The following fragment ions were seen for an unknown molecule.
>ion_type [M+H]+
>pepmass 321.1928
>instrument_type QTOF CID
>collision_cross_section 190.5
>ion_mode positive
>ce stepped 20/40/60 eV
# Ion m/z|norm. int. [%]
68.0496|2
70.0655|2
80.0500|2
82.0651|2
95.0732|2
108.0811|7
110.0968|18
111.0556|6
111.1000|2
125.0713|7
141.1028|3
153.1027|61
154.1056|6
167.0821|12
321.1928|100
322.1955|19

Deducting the [M+H]+ adduct from the precursor gives 321.1928 - 1.0073 = 320.1855 Da.
Only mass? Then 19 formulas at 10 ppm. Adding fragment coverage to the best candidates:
C9H24N10OS 0.0 ppm, 74%
C16H24N4O3 +2.1 ppm, 82%
C10H25N8O2P +5.4 ppm, 82%
C9H21FN10O2 +7.0 ppm, 82%
Equal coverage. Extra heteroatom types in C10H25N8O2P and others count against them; C16H24N4O3 stands (+2.1 ppm, RDBE 7).
MS2 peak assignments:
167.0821 C8H11N2O2+, loss of C8H14N2O
153.1027 C8H13N2O+, loss of C8H12N2O2
125.0713 C6H9N2O+, loss of C10H16N2O2
110.0968 C7H12N+, loss of C9H13N3O3
108.0811 C7H10N+, loss of C9H15N3O3
Record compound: N-(5-tert-butyl-1,2-oxazol-3-yl)-N'-(1-cyclopropylpyrrolidin-3-yl)ethanediamide [C16H24N4O3] n1oc(C(C)(C)C)cc1NC(=O)C(=O)NC1CCN(C2CC2)C1
